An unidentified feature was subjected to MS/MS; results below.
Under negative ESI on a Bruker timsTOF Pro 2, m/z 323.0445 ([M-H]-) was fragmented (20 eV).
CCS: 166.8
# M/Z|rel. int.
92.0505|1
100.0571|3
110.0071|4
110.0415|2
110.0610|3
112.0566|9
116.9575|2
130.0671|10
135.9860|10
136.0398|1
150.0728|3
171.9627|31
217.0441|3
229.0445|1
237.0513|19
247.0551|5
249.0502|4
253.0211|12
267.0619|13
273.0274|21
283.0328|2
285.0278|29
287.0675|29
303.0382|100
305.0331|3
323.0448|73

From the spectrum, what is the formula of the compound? C12H15ClF2N2O2S. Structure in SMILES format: O=C(NCc1ccc(Cl)s1)N1CCC(F)(F)C(CO)C1.
